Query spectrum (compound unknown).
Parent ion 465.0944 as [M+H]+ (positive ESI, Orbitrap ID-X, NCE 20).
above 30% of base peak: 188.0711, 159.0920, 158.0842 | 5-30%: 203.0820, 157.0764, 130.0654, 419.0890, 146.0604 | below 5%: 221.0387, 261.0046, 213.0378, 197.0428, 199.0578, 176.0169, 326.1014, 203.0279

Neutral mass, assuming [M+H]+: 465.0944 - 1.0073 = 464.0871 Da.
Accurate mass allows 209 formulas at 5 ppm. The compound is C24H20N2O4S2 (+1.5 ppm, 16 rings plus double bonds).
Candidate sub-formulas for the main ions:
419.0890 C23H19N2O2S2+, loss of formic acid (or H2O + CO) (CH2O2)
203.0820 C11H11N2O2+, loss of C13H10O2S2
188.0711 C11H10NO2+, loss of C13H11NO2S2
159.0920 C10H11N2+, loss of C14H10O4S2; tryptophan immonium
158.0842 C10H10N2+, loss of C14H11O4S2
157.0764 C10H9N2+, loss of C14H12O4S2
130.0654 C9H8N+, loss of C15H13NO4S2; indolylmethyl (quinolinium)
Chemical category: Amino acids, peptides, and analogues
Hence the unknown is c1cccc2[nH]cc(CC(NS(=O)(=O)c3ccc(C#Cc4ccc(C)cc4)s3)C(=O)O)c12, corresponding to C24H20N2O4S2.
